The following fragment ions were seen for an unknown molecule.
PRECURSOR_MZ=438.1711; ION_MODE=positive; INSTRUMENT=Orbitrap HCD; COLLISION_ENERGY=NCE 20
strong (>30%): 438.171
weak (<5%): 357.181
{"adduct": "[M+H]+", "formula": "C21H23N7O2S", "smiles": "c1cc2c(C)n(C)nc2cc1N(C)c1ccnc(Nc2ccc(C)c(S(N)(=O)=O)c2)n1", "name": "Pazopanib"}
